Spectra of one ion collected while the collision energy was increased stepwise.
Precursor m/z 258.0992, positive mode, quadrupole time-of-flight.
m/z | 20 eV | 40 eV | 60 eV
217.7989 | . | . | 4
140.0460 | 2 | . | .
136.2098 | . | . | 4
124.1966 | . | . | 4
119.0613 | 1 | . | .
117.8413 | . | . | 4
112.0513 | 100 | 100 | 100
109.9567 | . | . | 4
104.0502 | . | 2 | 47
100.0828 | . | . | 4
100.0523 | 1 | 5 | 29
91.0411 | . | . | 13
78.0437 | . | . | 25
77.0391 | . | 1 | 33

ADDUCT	[M+H]+
FRAGMENTS	112.0513 C4H6N3O+, 100.0523 C3H6N3O+, 77.0391 C6H5+
FORMULA	C12H11N5O2
SMILES	Cn1cnn(Cc2nc(-c3ccccc3)no2)c1=O
